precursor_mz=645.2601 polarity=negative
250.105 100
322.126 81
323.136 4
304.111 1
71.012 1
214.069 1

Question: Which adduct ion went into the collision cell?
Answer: [2M-H]-
Question: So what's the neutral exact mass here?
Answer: 323.1333
Question: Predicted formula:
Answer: C17H19F2NO3
Question: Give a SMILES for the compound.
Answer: C(CN(Cc1ccc(F)c(F)c1)C(=O)C1C2CCCC21)C(=O)O
Question: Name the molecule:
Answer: 3-(1-{bicyclo[3.1.0]hexan-6-yl}-N-[(3,4-difluorophenyl)methyl]formamido)propanoic acid
Question: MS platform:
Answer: Bruker timsTOF Pro 2
Question: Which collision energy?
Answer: 40 eV
Question: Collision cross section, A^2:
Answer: 252.6
